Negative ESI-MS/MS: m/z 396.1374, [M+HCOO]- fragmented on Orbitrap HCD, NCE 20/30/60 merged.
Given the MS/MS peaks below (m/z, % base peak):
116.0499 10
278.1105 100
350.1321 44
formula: C17H19F2N3O3
groups: carboxylic acid; amide; benzene ring; pyrazole; aryl fluoride
smiles: Cc1nn(C)c(C)c1C(=O)N(CCC(=O)O)Cc1ccc(F)c(F)c1
name: 3-{N-[(3,4-difluorophenyl)methyl]-1-(1,3,5-trimethyl-1H-pyrazol-4-yl)formamido}propanoic acid
